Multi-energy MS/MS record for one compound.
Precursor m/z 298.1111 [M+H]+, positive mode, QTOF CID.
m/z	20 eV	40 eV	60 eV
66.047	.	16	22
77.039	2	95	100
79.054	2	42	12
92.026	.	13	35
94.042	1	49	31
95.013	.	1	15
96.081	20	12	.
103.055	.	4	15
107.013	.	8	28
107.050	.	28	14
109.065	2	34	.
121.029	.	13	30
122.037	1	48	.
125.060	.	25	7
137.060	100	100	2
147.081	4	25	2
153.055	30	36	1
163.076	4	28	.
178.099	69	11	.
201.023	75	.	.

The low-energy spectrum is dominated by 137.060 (C8H9O2+), the high-energy spectrum by 77.039 (C6H5+).
{"formula": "C14H19NO4S", "smiles": "C=CCN(CC=C)S(=O)(=O)c1ccc(OC)c(OC)c1"}
